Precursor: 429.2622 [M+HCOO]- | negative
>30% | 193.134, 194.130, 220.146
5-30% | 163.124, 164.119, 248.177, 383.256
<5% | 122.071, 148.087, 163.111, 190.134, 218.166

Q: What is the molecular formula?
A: C21H32N6O
Q: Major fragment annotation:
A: 383.256 C21H31N6O-, 248.177 C14H22N3O-, 220.146 C12H18N3O-, 194.130 C10H16N3O-, 193.134 C11H17N2O-, 164.119 C9H14N3-, 163.124 C10H15N2-, 122.071 C6H8N3-
Q: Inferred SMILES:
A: C1CC(Nc2cc(COC)nc(C(C)(C)C)n2)CCN1c1cc(CC)ncn1
Q: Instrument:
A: Bruker timsTOF Pro 2
Q: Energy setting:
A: 60 eV
Q: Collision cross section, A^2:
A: 222.2
